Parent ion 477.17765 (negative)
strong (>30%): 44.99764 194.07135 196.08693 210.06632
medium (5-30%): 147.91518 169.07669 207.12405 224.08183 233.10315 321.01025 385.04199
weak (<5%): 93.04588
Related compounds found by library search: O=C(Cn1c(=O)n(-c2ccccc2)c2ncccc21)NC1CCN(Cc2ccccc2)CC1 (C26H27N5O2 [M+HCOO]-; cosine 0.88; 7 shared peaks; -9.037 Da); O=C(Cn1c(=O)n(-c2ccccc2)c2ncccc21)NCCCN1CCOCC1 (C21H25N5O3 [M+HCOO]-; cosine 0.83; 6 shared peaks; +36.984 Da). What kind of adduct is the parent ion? [M+HCOO]-. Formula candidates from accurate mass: C24H24N4O4 (-0.7 ppm), C15H30ClFN4O7 (+1.7 ppm), C19H24F4N4O3 (+2.3 ppm), C17H21FN10O3 (+2.9 ppm); 85 CHNOPSFCl formulas within 5 ppm. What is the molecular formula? C24H24N4O4. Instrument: Orbitrap ID-X. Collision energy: 60% (normalized).
